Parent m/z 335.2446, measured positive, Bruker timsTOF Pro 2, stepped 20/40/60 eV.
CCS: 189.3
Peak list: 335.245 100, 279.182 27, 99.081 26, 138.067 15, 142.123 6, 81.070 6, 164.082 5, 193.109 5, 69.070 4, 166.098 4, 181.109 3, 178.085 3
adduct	[M+H]+
neutral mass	334.2369
fragments	279.182 C14H23N4O2+, 138.067 C6H8N3O+, 99.081 C6H11O+
formula	C18H30N4O2
rdbe	6
smiles	CC(C)COc1cncc(N2CCN(CC3CCOCC3)CC2)n1
name	2-(2-methylpropoxy)-6-{4-[(oxan-4-yl)methyl]piperazin-1-yl}pyrazine
